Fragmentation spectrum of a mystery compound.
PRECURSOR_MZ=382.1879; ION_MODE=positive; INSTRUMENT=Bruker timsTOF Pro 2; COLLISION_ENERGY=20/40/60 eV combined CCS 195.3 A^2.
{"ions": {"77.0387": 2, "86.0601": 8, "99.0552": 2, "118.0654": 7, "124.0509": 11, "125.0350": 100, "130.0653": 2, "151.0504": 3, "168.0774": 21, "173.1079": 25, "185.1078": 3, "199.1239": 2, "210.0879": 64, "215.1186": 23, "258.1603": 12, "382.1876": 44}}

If [M+H]+ is correct, the neutral compound is 382.1879 - 1.0073 = 381.1806 Da.
Searched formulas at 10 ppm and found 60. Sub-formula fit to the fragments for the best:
C20H23N5O3 +1.4 ppm, 100%
C17H24FN5O4 -1.6 ppm, 100%
C18H28N3O4P -2.9 ppm, 100%
C19H28ClN3O3 -3.4 ppm, 100%
Rather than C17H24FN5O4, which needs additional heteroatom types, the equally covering C20H23N5O3 is selected (+1.4 ppm, RDBE 12).
Formulas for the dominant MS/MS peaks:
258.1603 C15H20N3O+, loss of C5H4N2O2
215.1186 C13H15N2O+, loss of C7H9N3O2
210.0879 C9H12N3O3+, loss of C11H12N2
173.1079 C11H13N2+, loss of C9H11N3O3
168.0774 C7H10N3O2+, loss of C13H14N2O
125.0350 C5H5N2O2+, loss of C15H19N3O
124.0509 C5H6N3O+, loss of C15H18N2O2
The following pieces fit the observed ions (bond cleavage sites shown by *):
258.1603 *N1CCOCC1c1c(C)nn(-c2ccccc2)c1C
215.1186 *OCC(*)c1c(C)nn(-c2ccccc2)c1C
210.0879 *C1COCCN1C(=O)c1[nH]nc(C)c1O
173.1079 *c1c(C)nn(-c2ccccc2)c1C
So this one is 5-[3-(3,5-dimethyl-1-phenyl-1H-pyrazol-4-yl)morpholine-4-carbonyl]-3-methyl-1H-pyrazol-4-ol, C20H23N5O3, with SMILES Cc1n[nH]c(C(=O)N2CCOCC2c2c(C)nn(-c3ccccc3)c2C)c1O.
